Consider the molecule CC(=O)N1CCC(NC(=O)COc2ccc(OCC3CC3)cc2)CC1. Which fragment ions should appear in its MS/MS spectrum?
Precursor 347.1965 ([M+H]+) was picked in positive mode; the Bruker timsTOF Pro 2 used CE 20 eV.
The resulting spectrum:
84.081 ... 8 [C5H10N+]
126.092 ... 16 [C7H12NO+]
251.139 ... 4 [C13H19N2O3+]
293.150 ... 100 [C15H21N2O4+]
305.076 ... 3
305.186 ... 5 [C17H25N2O3+]
347.198 ... 54 [C19H27N2O4+]
